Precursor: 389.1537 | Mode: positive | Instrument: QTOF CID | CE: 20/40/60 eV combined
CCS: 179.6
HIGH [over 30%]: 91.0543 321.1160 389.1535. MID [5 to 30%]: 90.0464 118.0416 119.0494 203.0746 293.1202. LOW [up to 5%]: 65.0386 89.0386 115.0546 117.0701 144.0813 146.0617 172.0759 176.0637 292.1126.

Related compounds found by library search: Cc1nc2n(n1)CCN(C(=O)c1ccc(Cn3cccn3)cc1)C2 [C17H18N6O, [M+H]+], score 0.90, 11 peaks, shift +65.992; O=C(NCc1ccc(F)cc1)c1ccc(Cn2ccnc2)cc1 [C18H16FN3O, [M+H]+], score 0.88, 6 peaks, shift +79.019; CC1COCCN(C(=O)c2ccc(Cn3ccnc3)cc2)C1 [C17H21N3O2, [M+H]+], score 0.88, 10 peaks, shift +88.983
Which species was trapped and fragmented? [M+H]+
Chemical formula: C18H18F2N6O2
Main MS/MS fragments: 321.1160 C15H15F2N4O2+; 203.0746 C7H9F2N4O+; 172.0759 C11H10NO+; 119.0494 C8H7O+; 91.0543 C7H7+
Anyone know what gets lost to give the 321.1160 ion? C3H4N2
Molecular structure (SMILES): O=C(c1ccc(Cn2cccn2)cc1)N1CCn2c(nn(CC(F)F)c2=O)C1
